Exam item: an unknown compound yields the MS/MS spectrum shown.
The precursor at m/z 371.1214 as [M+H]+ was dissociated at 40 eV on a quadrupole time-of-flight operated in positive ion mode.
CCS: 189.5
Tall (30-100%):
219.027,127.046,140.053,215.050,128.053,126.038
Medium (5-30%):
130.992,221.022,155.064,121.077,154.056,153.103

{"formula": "C15H22N4O3S2", "smiles": "Cc1csc(C(C)CNS(=O)(=O)c2cnn(C3CCOCC3)c2)n1", "name": "N-[2-(4-methyl-1,3-thiazol-2-yl)propyl]-1-(oxan-4-yl)-1H-pyrazole-4-sulfonamide"}
